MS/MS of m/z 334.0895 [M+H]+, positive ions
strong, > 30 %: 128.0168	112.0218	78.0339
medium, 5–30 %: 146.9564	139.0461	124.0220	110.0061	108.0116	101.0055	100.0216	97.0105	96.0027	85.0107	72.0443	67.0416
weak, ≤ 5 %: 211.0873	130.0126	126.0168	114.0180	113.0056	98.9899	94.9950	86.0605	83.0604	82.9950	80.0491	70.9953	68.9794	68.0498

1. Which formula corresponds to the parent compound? C12H19N3O4S2
2. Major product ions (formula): 146.9564 C4H3O2S2+, 124.0220 C6H6NS+, 112.0218 C5H6NS+, 110.0061 C5H4NS+, 108.0116 C2H6NO2S+, 97.0105 C5H5S+, 85.0107 C4H5S+, 72.0443 C3H6NO+
3. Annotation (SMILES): O=S(=O)(c1ccc(CNC(C)=O)s1)N(C)CC(=O)N(C)C
4. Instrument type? Bruker timsTOF Pro 2
5. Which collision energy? 60 eV
6. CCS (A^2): 167.2
